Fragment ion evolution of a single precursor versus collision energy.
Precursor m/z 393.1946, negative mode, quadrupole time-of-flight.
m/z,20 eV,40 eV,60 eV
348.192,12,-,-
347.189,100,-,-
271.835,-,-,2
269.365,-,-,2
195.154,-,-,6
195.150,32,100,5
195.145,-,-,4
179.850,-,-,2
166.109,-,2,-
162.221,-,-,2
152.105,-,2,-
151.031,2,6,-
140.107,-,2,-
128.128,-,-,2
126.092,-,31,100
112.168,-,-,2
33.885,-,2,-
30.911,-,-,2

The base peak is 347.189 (C18H24FN4O2-) when the collision energy is low and 126.092 (C7H12NO-) when it is high.
Adduct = [M+HCOO]-
Formula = C18H25FN4O2
Smiles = O=C(NCc1ccc(F)cn1)N1CCN(C(=O)C2CCCCC2)CC1
Name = 4-cyclohexanecarbonyl-N-[(5-fluoropyridin-2-yl)methyl]piperazine-1-carboxamide
